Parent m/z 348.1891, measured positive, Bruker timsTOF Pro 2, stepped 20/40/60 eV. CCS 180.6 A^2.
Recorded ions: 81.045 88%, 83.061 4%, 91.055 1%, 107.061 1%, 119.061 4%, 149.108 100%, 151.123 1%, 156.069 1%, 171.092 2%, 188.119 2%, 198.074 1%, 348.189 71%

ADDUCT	[M+H]+
FORMULA	C19H23F2N3O
SMILES	OC1CC(c2cc(F)ccc2F)N(Cc2ccn(C3CCCC3)n2)C1
